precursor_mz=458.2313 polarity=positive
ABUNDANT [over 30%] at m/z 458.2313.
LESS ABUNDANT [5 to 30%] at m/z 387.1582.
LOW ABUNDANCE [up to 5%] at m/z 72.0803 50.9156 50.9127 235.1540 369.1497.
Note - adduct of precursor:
[M+H]+
Anyone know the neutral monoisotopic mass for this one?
457.2245
Which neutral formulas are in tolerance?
C16H33ClF5N5O2 (-0.6 ppm), C24H32ClN5O2 (-0.9 ppm), C22H37ClN3O3P (-4.6 ppm); 63 CHNOPSFCl formulas within 5 ppm
Empirical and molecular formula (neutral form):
C24H32ClN5O2
Main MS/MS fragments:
387.1582 C20H24ClN4O2+, 72.0803 C4H10N+
Any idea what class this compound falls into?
Diazinanes / Piperazines
Chemical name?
Ipatasertib
Molecular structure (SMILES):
CC(C)NCC(C(=O)N1CCN(c2ncnc3c2C(C)CC3O)CC1)c1ccc(Cl)cc1
Which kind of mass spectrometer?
Orbitrap ID-X
CE:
NCE 15
